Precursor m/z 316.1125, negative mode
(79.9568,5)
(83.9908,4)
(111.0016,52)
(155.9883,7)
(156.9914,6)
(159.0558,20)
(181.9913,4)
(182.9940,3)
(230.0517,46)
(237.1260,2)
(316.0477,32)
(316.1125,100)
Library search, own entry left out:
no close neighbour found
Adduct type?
[M-H]-
Assigned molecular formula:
C16H19N3O2S
Which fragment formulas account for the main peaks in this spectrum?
230.0517 C12H10N2OS-; 111.0016 C4H3N2S-; 83.9908 C3H2NS-
SMILES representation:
Cc1cccc(C(=O)Nc2ncc(CN3CCOCC3)s2)c1
Molecule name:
3-methyl-N-[5-(4-morpholinylmethyl)-1,3-thiazol-2-yl]benzamide
Instrument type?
Orbitrap ID-X
Collision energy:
stepped or merged NCE 20/45/60
